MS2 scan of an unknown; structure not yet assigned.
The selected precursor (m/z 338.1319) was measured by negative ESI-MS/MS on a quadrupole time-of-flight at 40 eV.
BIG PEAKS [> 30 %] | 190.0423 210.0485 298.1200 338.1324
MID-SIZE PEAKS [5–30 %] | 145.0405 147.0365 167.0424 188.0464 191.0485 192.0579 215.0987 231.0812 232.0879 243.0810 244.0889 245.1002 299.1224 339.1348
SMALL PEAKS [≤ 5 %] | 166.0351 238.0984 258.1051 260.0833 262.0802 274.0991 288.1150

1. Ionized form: [M-H]-
2. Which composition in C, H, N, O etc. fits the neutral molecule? C16H19F2N3O3
3. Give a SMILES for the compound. c1ccc2[nH]c(C(F)F)nc2c1C(=O)NC1(CCO)CCOCC1
